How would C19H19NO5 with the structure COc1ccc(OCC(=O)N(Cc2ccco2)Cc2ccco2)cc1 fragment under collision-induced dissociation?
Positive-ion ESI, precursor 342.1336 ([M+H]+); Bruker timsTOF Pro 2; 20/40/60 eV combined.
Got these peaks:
strong (>30%): 81.034 [C5H5O+]
medium (5-30%): 137.060 [C8H9O2+] 161.060 [C10H9O2+] 178.087 [C10H12NO2+] 206.082 [C11H12NO3+] 274.108 [C15H16NO4+]
weak (<5%): 77.039 [C6H5+] 109.065 [C7H9O+] 165.055 [C9H9O3+] 194.082 [C10H12NO3+] 342.135 [C19H20NO5+]
